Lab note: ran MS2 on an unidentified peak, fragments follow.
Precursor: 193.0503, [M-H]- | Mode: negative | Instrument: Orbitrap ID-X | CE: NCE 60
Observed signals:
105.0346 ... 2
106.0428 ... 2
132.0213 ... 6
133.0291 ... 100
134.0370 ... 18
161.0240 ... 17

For [M-H]- the neutral molecule weighs 193.0503 + 1.0073 = 194.0576.
Mass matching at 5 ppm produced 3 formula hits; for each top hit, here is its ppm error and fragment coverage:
C8H12F2OS -0.6 ppm, 12%
C10H10O4 -1.7 ppm, 98%
C5H11ClN4O2 +2.7 ppm, 3%
Peak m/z 133.0291 is consistent with C8H5O2-, a subformula of C10H10O4 but not of C8H12F2OS.
Fragment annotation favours C10H10O4, with a -1.7 ppm error and RDBE of 6.
Breaking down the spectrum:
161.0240 C9H5O3-, loss of methanol (CH4O)
134.0370 C8H6O2-, loss of C2H3O2
133.0291 C8H5O2-, loss of C2H4O2
132.0213 C8H4O2-, loss of C2H5O2
Pieces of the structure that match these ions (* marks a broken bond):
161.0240 *C(=O)C=Cc1ccc(O)c(O)c1
134.0370 *C=Cc1ccc(O)c(O)c1
133.0291 *C=Cc1ccc(O)c(O)c1
What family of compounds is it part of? Phenylpropanoids and polyketides > Cinnamic acids and derivatives
Reported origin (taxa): Actaea racemosa, Phellodendron chinense, among others
The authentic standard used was Methyl caffeate, C10H10O4, SMILES C(=O)(C=Cc1ccc(O)c(O)c1)OC.
